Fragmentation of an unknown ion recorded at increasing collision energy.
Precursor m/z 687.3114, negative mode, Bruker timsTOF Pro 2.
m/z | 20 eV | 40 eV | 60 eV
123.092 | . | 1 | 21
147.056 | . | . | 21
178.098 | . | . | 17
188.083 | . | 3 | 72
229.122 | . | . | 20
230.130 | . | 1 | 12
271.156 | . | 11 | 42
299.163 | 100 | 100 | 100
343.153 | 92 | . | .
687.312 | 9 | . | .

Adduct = [2M-H]-
Formula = C16H20N6O3
Smiles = Cn1cc(C2CC2C(=O)N2CCCC(n3cc(C(=O)O)nn3)C2)cn1
